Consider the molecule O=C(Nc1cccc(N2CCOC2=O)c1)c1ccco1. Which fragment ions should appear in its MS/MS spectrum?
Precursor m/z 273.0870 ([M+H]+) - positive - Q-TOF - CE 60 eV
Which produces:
65.0389:2
67.0181:2 [C4H3O+]
77.0386:6 [C6H5+]
79.0544:3 [C6H7+]
89.0389:3 [C7H5+]
90.0344:3 [C6H4N+]
90.0474:2 [C7H6+]
91.0551:12
95.0135:100 [C5H3O2+]
106.0661:3 [C7H8N+]
116.0502:3 [C8H6N+]
117.0583:12 [C8H7N+]
